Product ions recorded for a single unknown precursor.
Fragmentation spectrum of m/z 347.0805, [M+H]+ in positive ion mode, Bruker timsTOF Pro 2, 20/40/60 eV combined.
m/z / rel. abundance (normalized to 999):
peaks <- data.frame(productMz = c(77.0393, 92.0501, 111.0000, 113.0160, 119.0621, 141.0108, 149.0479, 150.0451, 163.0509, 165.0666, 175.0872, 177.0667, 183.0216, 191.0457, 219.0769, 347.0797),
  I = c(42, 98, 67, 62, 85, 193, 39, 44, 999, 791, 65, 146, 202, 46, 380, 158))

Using [M+H]+, the arithmetic 347.0805 - 1.0073 gives 346.0732 Da for M.
formula_candidates=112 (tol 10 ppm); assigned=C17H15ClN2O4; error=+3.4 ppm; rdbe=11
Peak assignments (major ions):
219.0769 C11H11N2O3+, loss of C6H5ClO
183.0216 C9H8ClO2+, loss of C8H8N2O2
177.0667 C9H9N2O2+, loss of C8H7ClO2
165.0666 C8H9N2O2+, loss of C9H7ClO2
163.0509 C8H7N2O2+, loss of C9H9ClO2
141.0108 C7H6ClO+, loss of C10H10N2O3
92.0501 C6H6N+, loss of C11H10ClNO4
Substructure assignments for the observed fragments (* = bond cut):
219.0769 *CCC(=O)Nc1ccc2c(c1)oc(=O)n2C
183.0216 *C(=O)CCOc1ccccc1Cl
165.0666 *Nc1ccc2c(c1)oc(=O)n2C
163.0509 *Nc1ccc2c(c1)oc(=O)n2C
Top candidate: 3-(2-chlorophenoxy)-N-(3-methyl-2-oxo-2,3-dihydro-1,3-benzoxazol-6-yl)propanamide, C17H15ClN2O4, SMILES Cn1c(=O)oc2cc(NC(=O)CCOc3ccccc3Cl)ccc21
